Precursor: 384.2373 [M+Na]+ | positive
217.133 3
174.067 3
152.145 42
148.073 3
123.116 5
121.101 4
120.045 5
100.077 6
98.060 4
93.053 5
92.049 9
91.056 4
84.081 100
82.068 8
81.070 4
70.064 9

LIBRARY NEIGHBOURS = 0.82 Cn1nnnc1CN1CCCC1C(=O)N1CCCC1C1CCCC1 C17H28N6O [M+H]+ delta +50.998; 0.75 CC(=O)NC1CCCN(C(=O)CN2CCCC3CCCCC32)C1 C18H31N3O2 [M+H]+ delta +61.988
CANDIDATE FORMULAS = C19H31N5O2 (+0.8 ppm), C16H32FN5O3 (-2.3 ppm), C14H31F4N5O (+4.4 ppm); 13 CHNOPSFCl formulas within 10 ppm
FORMULA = C19H31N5O2
FRAGMENTS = 152.145 C10H18N+; 84.081 C5H10N+; 70.064 C4H8N+
SMILES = CN(C)c1noc(CN2CCCC2C(=O)N2CCCC2C2CCCC2)n1
NAME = 5-{[(2S)-2-(2-cyclopentylpyrrolidine-1-carbonyl)pyrrolidin-1-yl]methyl}-N,N-dimethyl-1,2,4-oxadiazol-3-amine
INSTRUMENT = Bruker timsTOF Pro 2
COLLISION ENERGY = 60 eV
CCS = 195.8
